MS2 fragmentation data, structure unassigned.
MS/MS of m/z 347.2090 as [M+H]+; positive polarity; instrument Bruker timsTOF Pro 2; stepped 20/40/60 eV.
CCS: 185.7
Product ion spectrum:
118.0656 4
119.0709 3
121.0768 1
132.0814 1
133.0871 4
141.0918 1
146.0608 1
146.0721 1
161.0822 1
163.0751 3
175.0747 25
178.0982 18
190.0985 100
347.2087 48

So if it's [M+H]+, the molecule itself is 347.2090 - 1.0073 = 346.2017 Da.
Tolerance 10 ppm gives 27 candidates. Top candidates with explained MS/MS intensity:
C18H26N4O3 +3.6 ppm, 100%
C18H26F4N2 -4.3 ppm, 94%
C12H27N8O2P +6.5 ppm, 98%
C15H28ClFN6 -8.9 ppm, 95%
Preferred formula C18H26N4O3 -- +3.6 ppm, RDBE 8, strongest fragment support.
The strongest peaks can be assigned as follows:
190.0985 C10H12N3O+, loss of C8H15NO2
178.0982 C9H12N3O+, loss of C9H15NO2
Conclusion: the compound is CCC1CC(C(=O)NCc2c(C)nc3c(c2C)c(=O)[nH]n3C)CCO1, formula C18H26N4O3.
